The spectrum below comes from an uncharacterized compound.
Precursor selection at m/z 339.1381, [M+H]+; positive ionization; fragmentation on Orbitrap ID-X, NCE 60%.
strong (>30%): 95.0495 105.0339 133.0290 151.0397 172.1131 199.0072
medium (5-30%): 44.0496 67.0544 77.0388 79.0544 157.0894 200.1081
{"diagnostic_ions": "105.0339 = benzoyl, 77.0388 = phenyl", "formula": "C16H22N2O4S", "smiles": "C=C1CCN(C(=O)c2ccc(OC)c(S(=O)(=O)N(C)C)c2)CC1"}
